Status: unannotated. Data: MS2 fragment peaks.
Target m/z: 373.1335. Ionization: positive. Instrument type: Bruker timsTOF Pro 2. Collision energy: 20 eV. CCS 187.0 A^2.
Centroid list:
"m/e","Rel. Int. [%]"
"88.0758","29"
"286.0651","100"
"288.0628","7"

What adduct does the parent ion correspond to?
[M+H]+
What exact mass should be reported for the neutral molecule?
372.1256
What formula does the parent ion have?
C18H21N4O3S+
Give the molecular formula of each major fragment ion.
286.0651 C14H12N3O2S+, 88.0758 C4H10NO+
m/z 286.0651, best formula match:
C14H12N3O2S+
What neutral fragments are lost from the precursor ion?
C4H9NO (morpholine) to 286.0651
Q: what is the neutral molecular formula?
C18H20N4O3S
What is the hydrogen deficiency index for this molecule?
11
Detected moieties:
amide, morpholine, thiophene
Elucidated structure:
O=C(Nc1sc2c(c1C(=O)N1CCOCC1)CCCC2)c1cnccn1
Name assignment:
N-[3-(morpholine-4-carbonyl)-4,5,6,7-tetrahydro-1-benzothiophen-2-yl]pyrazine-2-carboxamide
